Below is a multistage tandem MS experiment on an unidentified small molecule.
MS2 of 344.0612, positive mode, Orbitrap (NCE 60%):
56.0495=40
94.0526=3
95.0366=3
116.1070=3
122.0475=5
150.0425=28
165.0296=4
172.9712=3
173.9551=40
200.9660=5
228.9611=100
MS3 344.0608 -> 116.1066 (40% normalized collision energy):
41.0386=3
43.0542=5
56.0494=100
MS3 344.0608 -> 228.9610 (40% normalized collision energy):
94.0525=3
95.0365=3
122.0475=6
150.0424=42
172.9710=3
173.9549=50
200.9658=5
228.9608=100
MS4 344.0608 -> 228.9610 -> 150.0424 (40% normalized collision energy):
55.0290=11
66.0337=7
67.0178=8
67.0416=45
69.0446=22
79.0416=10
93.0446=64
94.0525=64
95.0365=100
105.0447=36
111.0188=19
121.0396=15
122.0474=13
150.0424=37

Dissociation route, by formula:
C13H19BrN3O3+ -(C7H5BrN2O2)-> C6H14NO+
C13H19BrN3O3+ -(C6H13NO)-> C7H6BrN2O2+ -(Br)-> C7H6N2O2+
{"adduct": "[M+H]+", "formula": "C13H18BrN3O3", "smiles": "CC(C)OC1CN(C(=O)Nc2cn(C)cc(Br)c2=O)C1"}
